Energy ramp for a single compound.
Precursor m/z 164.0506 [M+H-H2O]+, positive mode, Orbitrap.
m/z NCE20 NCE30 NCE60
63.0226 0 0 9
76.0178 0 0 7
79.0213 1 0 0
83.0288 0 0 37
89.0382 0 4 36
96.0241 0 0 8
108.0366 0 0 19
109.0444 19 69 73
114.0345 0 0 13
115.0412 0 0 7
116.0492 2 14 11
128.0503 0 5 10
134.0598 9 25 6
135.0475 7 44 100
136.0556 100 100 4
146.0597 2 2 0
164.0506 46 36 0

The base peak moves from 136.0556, C8H7FN+, at the lowest energy to 135.0475, C8H6FN+, at the highest.
{"fragments": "136.0556 C8H7FN+, 135.0475 C8H6FN+, 116.0492 C8H6N+, 108.0366 C7H5F+", "formula": "C9H8FNO2", "smiles": "O=C(O)C1(c2ccc(F)cn2)CC1"}
